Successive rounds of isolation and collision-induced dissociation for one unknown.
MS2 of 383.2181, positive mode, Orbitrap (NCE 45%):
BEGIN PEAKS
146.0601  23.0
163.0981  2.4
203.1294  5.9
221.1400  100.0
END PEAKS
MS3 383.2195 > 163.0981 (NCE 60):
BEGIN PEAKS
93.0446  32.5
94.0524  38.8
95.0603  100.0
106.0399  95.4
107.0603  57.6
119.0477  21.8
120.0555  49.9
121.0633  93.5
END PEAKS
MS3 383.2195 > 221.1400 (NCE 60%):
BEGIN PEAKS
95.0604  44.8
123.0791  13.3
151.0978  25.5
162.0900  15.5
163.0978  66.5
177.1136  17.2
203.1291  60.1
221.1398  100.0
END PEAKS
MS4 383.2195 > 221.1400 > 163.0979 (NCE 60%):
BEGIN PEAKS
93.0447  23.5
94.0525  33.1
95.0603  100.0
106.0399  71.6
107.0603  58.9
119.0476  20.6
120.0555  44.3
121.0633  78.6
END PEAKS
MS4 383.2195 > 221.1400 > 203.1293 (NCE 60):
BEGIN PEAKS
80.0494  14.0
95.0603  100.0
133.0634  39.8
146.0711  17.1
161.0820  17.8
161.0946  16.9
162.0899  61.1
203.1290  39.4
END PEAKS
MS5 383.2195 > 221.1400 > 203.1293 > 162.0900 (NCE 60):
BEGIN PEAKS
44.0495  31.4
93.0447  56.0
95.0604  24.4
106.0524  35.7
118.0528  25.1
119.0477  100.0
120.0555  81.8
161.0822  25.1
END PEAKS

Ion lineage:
C20H27N6O2+ -(C12H16N2O2)-> C8H11N4+
C20H27N6O2+ -(C9H10N2O)-> C11H17N4O+ -(C3H6O)-> C8H11N4+
C20H27N6O2+ -(C9H10N2O)-> C11H17N4O+ -(H2O)-> C11H15N4+ -(C3H5)-> C8H10N4+
{"adduct": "[M+H]+", "formula": "C20H26N6O2", "smiles": "c1c(N(C)C)ncnc1N1CC(O)CC1CNCc1ccc(OC)c(C#N)c1"}
